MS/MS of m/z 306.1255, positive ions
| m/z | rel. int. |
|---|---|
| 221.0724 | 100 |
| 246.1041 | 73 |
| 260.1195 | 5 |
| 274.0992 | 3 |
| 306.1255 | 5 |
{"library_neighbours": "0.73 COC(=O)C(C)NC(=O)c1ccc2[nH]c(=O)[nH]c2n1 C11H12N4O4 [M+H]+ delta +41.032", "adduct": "[M+H]+", "neutral_mass": "305.1176", "candidate_formulas": "C17H20ClNO2 (-0.1 ppm), C10H19F4N3OS (-0.9 ppm), C15H16FN3O3 (+2.1 ppm), C12H23ClF3NS (-3.1 ppm), C13H21FNO4P (-3.3 ppm); 19 CHNOPSFCl formulas within 5 ppm", "formula": "C15H16FN3O3", "neutral_losses": "CH2O2 (formic acid (or H2O + CO)) to 260.1195", "smiles": "COC(=O)C(C)NC(=O)c1cc(C)n(-c2cccc(F)c2)n1", "instrument": "Orbitrap ID-X", "collision_energy": "20% (normalized)"}
